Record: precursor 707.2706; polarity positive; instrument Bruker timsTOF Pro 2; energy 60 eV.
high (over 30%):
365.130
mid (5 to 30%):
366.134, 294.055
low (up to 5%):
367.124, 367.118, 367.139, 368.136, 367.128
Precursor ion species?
[2M+Na]+
So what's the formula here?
C19H22N2O2S
